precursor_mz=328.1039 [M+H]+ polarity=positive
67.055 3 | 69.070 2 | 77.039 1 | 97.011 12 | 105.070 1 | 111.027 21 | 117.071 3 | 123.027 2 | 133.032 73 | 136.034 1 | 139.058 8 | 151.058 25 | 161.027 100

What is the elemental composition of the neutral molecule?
C15H21NO3S2
Assigned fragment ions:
161.027 C6H9O3S+; 151.058 C9H11S+; 139.058 C8H11S+; 133.032 C5H9O2S+; 97.011 C5H5S+
Structure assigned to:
3-{2-[3,3-dimethyl-2-(thiophen-2-yl)azetidin-1-yl]-2-oxoethyl}-1lambda6-thiolane-1,1-dione
Deduced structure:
CC1(C)CN(C(=O)CC2CCS(=O)(=O)C2)C1c1cccs1
MS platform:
Bruker timsTOF Pro 2
Energy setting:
40 eV
Collision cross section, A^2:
172.6
